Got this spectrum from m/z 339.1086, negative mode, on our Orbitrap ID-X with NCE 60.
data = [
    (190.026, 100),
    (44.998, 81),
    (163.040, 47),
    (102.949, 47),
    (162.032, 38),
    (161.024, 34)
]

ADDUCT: [M+HCOO]-
NEUTRAL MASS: 294.1103
FORMULA: C15H18O6
RDBE: 7
SMILES: COc1cc(O)c2c(=O)oc(CC(O)CC(C)O)cc2c1
NAME: 3-(2,4-dihydroxypentyl)-8-hydroxy-6-methoxyisochromen-1-one
